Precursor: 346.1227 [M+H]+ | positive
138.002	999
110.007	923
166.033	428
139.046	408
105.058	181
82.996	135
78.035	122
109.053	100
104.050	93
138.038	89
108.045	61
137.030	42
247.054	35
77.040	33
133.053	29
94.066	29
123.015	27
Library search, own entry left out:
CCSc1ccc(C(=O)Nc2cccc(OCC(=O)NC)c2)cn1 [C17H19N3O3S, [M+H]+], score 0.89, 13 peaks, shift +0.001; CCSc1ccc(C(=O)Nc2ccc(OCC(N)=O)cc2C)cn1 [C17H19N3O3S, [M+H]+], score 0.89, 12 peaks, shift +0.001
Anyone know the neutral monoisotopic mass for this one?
345.1147
What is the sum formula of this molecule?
C17H19N3O3S
Top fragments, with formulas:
166.033 C8H8NOS+; 138.002 C6H4NOS+; 110.007 C5H4NS+
Structure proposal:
CCSc1ccc(C(=O)Nc2ccc(OCC(=O)NC)cc2)cn1
Compound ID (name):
6-(ethylsulfanyl)-N-{4-[(methylcarbamoyl)methoxy]phenyl}pyridine-3-carboxamide
Which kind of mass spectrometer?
Bruker timsTOF Pro 2
CE:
60 eV
Collision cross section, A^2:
176.6
